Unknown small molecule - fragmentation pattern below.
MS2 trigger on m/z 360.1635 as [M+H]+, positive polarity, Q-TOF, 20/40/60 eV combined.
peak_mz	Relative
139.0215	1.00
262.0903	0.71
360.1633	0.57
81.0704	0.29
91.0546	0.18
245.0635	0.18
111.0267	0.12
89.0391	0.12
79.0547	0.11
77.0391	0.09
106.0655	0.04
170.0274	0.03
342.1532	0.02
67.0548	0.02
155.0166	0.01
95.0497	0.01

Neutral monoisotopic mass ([M+H]+): 360.1635 - 1.0073 = 359.1562 Da
Got 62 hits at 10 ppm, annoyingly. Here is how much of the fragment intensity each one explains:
C20H25NO3S +2.0 ppm, 100%
C15H26ClN5OS +4.4 ppm, 100%
C14H26N5O2PS +4.8 ppm, 94%
Rather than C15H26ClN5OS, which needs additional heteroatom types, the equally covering C20H25NO3S is selected (+2.0 ppm, RDBE 9).
Which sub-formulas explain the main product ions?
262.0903 C14H16NO2S+, loss of C6H10O
245.0635 C14H13O2S+, loss of C6H13NO
139.0215 C7H7OS+, loss of C13H19NO2
111.0267 C6H7S+, loss of C14H19NO3
91.0546 C7H7+, loss of C13H19NO3S; benzyl/tropylium
89.0391 C7H5+, loss of C13H21NO3S
81.0704 C6H9+, loss of C14H17NO3S
79.0547 C6H7+, loss of C14H19NO3S
77.0391 C6H5+, loss of C14H21NO3S; phenyl
Match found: C20H25NO3S / Cc1ccc(S(=O)(=O)c2ccc(CNC3CC(O)C3(C)C)cc2)cc1
